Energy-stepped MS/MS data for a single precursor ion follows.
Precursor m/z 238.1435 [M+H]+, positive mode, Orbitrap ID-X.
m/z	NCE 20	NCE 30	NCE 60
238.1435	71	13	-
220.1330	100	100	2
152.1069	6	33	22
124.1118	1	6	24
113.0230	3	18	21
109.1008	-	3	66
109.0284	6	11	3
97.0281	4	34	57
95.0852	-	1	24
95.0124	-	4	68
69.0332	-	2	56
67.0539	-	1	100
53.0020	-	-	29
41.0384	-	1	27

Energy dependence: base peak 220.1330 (C13H18NO2+) at low CE -> 67.0539 (C5H7+) at high CE.
FORMULA	C13H19NO3
SMILES	C1CC1(C(=O)O)C(=O)N1CC2CCCCC2C1
